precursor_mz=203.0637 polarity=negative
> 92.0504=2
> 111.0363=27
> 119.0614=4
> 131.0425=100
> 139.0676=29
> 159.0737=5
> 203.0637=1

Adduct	[M-H]-
Formula	C8H10F2N2O2
Fragments	159.0737 C7H9F2N2-, 139.0676 C7H8FN2-, 131.0425 C5H5F2N2-, 119.0614 C7H7N2-, 111.0363 C5H4FN2-
Groups	carboxylic acid; pyrazole
Smiles	Cc1cc(C(F)F)nn1C(C)C(=O)O
Instrument	Orbitrap ID-X
Collision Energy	NCE 30%
